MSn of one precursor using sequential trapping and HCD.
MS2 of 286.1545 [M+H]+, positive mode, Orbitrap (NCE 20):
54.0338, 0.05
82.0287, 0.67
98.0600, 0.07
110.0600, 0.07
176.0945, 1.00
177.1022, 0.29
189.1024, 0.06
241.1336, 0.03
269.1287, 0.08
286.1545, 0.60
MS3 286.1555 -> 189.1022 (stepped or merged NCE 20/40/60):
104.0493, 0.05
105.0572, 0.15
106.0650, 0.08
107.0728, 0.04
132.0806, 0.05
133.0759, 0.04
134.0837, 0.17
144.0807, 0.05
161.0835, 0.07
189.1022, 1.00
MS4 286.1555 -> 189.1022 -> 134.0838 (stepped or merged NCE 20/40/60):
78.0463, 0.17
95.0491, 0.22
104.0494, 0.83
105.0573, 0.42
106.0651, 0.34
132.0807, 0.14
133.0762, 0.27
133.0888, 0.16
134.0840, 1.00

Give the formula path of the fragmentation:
C16H20N3O2+ -(C5H7NO)-> C11H13N2O+ -(C3H3O)-> C8H10N2+
Q: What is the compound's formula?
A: C16H19N3O2
Q: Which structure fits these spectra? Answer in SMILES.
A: CCc1nocc1CNc1ccc2c(c1)CCCC(=O)N2
